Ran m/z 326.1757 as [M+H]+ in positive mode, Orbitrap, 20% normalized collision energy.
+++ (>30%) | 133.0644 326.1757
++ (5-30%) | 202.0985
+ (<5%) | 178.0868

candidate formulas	C12H25ClFN5O2 (+1.1 ppm), C11H25FN5O3P (+1.6 ppm), C20H23NO3 (+1.9 ppm); 13 CHNOPSFCl formulas within 5 ppm
formula	C20H23NO3
smiles	COc1cc2c(cc1OC)CN(C(=O)c1cccc(C)c1C)CC2
